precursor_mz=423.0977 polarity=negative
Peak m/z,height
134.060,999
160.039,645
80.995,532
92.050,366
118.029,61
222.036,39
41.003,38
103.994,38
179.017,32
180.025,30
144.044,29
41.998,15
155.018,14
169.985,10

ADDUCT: [M-H]-
CANDIDATE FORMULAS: C20H17ClN6O3 (-0.2 ppm), C20H16F4N2O4 (+0.8 ppm), C13H22ClF4N4O3P (-1.0 ppm); 133 CHNOPSFCl formulas within 5 ppm
FORMULA: C20H16F4N2O4
GROUPS: amide, ketone, benzene ring
SMILES: CC(=O)c1ccc(NC(=O)C(F)(F)C(F)(F)C(=O)Nc2ccc(C(C)=O)cc2)cc1
INSTRUMENT: Orbitrap ID-X
COLLISION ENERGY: 60% (normalized)
